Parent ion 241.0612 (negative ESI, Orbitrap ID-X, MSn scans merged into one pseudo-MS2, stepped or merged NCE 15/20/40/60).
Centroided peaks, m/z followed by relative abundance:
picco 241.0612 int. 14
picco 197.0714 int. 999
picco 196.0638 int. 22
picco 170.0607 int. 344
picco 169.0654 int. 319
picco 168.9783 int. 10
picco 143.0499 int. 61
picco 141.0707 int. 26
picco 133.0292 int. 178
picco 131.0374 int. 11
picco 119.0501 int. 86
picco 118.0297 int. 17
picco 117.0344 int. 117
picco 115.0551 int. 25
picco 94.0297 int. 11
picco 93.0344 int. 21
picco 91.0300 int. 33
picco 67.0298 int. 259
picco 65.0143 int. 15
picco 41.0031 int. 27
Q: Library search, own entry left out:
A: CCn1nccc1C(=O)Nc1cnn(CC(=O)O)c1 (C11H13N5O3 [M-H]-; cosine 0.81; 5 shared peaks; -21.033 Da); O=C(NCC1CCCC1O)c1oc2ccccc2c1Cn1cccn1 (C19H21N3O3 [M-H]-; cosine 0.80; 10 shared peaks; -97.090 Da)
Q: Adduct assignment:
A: [M-H]-
Q: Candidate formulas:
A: C7H11N6O2P (+1.5 ppm), C8H10F4N2O2 (+2.6 ppm), C13H10N2O3 (-2.8 ppm); 10 CHNOPSFCl formulas within 5 ppm
Q: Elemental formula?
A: C13H10N2O3
Q: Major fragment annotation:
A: 197.0714 C12H9N2O-, 133.0292 C8H5O2-, 119.0501 C8H7O-, 117.0344 C8H5O-, 67.0298 C3H3N2-
Q: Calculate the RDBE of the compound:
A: 10
Q: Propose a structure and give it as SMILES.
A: O=C(O)c1oc2ccccc2c1Cn1cccn1
